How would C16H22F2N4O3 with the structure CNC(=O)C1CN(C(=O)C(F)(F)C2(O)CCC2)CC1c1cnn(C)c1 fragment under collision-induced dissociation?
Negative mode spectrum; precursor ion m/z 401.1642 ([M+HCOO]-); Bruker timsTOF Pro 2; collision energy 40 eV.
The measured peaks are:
[93.015, 0.03]
[94.011, 1.00]
[94.066, 0.09]
[121.047, 0.05]
[121.076, 0.17]
[147.055, 0.03]
[163.087, 0.05]
[164.051, 0.04]
[178.098, 0.99]
[200.063, 0.07]
[285.117, 0.16]
